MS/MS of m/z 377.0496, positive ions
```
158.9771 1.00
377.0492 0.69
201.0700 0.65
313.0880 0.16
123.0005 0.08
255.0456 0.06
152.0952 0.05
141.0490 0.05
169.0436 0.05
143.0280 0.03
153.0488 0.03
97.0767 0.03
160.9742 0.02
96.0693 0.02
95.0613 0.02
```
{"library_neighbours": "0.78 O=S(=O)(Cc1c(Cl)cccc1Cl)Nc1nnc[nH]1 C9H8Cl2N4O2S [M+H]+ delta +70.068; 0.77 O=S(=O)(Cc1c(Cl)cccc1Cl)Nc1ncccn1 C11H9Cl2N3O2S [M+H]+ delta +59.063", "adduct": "[M+H]+", "candidate_formulas": "C12H12F4O9 (+1.5 ppm), C15H18Cl2N2O3S (+2.1 ppm), C19H12N4OS2 (-7.8 ppm), C19H18ClO2PS (-8.1 ppm), C12H11F3N6OS2 (+9.4 ppm); 196 CHNOPSFCl formulas within 10 ppm", "formula": "C15H18Cl2N2O3S", "smiles": "COCCn1c(S(=O)(=O)Cc2c(Cl)cccc2Cl)nc(C)c1C", "instrument": "Bruker timsTOF Pro 2", "collision_energy": "stepped 20/40/60 eV", "ccs": "174.2"}
